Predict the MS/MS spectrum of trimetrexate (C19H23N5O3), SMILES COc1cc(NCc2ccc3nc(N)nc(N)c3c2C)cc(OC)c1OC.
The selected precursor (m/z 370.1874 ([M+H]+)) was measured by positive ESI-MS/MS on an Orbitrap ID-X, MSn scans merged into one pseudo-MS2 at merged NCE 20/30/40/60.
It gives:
mz,intensity,formula
89.038,6,C7H5+
91.054,7,C7H7+
116.049,9,C8H6N+
118.065,4,C8H8N+
143.060,7,C9H7N2+
145.076,17,
146.084,5,
170.071,36,C10H8N3+
187.098,100,C10H11N4+
188.082,5,
188.106,7,C10H12N4+
370.187,9,C19H24N5O3+
